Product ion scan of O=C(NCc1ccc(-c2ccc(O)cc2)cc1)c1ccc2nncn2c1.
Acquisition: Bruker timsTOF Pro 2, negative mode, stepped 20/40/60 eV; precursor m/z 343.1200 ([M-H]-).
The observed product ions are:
>30%: m/z 118.0412; 161.0466; 300.1139; 343.1204
5-30%: m/z 169.0647; 245.0967
<5%: m/z 91.0301; 262.0880
CCS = 202.8
